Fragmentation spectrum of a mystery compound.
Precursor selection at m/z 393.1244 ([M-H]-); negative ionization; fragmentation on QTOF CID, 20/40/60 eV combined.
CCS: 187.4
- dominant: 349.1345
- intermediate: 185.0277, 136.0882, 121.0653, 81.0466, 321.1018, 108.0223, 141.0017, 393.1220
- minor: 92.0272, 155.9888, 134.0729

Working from [M-H]-: M = 393.1244 + 1.0073 = 394.1317 Da.
Elemental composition C17H22N4O5S (+1.5 ppm, RDBE 9), picked from 155 formulas within 10 ppm.
Working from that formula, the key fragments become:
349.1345 C16H21N4O3S-, loss of carbon dioxide (CO2)
185.0277 C8H9O3S-, loss of C9H12N4O2
136.0882 C7H10N3-, loss of C10H11NO5S
121.0653 C8H9O-, loss of C9H12N4O4S
81.0466 C4H5N2-, loss of C13H16N2O5S
Bond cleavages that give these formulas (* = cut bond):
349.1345 *c1cc(S(=O)(=O)N2CCCC(c3nncn3C)C2)ccc1OCC
185.0277 *c1cc(S(*)(=O)=O)ccc1OCC
121.0653 *c1ccc(OCC)c(*)c1
Confirmed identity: 2-ethoxy-5-{[3-(4-methyl-4H-1,2,4-triazol-3-yl)piperidin-1-yl]sulfonyl}benzoic acid, C17H22N4O5S, O=C(O)c1cc(S(=O)(=O)N2CCCC(c3nncn3C)C2)ccc1OCC
Stereochemistry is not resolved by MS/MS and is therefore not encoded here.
